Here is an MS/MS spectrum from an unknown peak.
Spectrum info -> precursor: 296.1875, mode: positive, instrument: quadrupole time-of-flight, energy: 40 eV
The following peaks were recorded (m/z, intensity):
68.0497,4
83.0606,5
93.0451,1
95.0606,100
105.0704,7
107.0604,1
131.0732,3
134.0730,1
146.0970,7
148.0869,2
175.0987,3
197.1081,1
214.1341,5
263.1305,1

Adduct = [M+H]+
Fragments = 105.0704 C8H9+; 95.0606 C5H7N2+; 83.0606 C4H7N2+
Formula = C17H21N5
Rdbe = 10
Smiles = Cc1ccc(C)c(-n2ncc(NCc3cn(C)cn3)c2C)c1
